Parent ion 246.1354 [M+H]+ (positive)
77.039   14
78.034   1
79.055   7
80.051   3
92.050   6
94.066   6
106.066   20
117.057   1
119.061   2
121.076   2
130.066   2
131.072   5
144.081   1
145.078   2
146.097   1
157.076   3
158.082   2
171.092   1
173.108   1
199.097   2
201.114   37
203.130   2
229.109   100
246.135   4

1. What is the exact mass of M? 245.1277
2. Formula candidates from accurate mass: C12H15N5O (+1.9 ppm), C11H20ClN3O (-5.6 ppm), C7H15F4N5 (+7.2 ppm), C6H17F2N5O3 (-7.4 ppm); 8 CHNOPSFCl formulas within 10 ppm
3. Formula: C12H15N5O
4. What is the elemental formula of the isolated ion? C12H16N5O+
5. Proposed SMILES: c1(CNc2[nH]nc(C)c2C(N)=O)ccc(C)cn1
6. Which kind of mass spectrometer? Bruker timsTOF Pro 2
7. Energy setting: stepped 20/40/60 eV
8. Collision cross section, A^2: 155.0
